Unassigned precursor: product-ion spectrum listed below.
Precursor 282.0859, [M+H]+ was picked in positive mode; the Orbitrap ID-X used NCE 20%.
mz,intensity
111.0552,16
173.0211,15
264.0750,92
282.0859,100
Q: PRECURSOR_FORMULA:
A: C13H11F3N3O+
Q: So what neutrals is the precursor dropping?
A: H2O (water) to 264.0750
Q: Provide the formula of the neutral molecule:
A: C13H10F3N3O
Q: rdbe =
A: 9
Q: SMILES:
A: c1cc(C(F)(F)F)ccc1C(=O)Nc1ccc(N)cn1
Q: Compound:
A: TFAP
